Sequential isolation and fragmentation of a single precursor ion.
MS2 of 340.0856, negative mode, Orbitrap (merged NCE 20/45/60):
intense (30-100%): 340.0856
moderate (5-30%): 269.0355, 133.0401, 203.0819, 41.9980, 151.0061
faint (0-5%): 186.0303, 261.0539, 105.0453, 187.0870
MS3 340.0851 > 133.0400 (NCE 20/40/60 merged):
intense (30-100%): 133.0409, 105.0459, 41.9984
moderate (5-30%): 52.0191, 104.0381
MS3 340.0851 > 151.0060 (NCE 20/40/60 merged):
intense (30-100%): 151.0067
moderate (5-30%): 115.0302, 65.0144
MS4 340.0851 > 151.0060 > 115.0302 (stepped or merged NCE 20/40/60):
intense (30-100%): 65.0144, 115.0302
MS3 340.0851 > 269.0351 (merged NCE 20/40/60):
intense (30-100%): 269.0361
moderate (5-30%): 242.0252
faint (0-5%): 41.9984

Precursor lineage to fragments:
C18H15ClN3O2- -(C11H11NO2)-> C7H4ClN2- -(ClH)-> C7H3N2-
ADDUCT	[M-H]-
FORMULA	C18H16ClN3O2
SMILES	CC(C)C(=O)Nc1ccc(-c2nc(-c3ccc(Cl)cc3)no2)cc1
